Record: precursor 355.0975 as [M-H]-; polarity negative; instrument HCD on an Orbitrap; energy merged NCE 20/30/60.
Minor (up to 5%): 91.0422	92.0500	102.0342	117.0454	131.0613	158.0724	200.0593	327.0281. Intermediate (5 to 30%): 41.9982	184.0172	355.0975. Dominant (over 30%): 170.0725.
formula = C18H17ClN4O2
smiles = COc1cc(Cl)cc(C(=O)NCCc2cnn(-c3ccccc3)n2)c1
